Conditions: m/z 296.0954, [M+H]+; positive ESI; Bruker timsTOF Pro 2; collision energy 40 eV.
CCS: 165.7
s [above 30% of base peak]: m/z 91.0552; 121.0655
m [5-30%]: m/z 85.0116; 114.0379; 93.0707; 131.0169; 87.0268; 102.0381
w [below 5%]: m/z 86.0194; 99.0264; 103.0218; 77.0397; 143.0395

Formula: C14H17NO4S
Smiles: Cc1ccccc1OCC(=O)NC1(C(=O)O)CCSC1
